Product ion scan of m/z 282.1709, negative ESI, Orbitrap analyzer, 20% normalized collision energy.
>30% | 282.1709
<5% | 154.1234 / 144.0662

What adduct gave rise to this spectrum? [M-H]-. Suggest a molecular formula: C15H25NO4. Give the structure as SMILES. O=C(CC1CCCCCC1)N1CCC(O)(C(=O)O)CC1.
